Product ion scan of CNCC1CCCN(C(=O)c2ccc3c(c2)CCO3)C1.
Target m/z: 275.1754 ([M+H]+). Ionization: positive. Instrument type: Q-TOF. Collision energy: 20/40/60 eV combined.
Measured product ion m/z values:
MEDIUM (5 to 30%): 91.055 119.050 244.134
TALL (over 30%): 147.045 275.176
